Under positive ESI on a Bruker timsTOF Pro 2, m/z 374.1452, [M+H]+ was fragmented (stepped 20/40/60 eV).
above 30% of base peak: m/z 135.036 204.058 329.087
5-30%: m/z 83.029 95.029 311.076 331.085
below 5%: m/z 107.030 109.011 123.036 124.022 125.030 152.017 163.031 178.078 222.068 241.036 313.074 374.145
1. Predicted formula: C18H20FN5OS
2. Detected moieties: amide, tertiary amine, benzene ring, thiophene, aryl fluoride
3. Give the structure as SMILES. Cc1nc(C(=O)NCC(c2cccs2)N(C)C)nn1-c1ccc(F)cc1
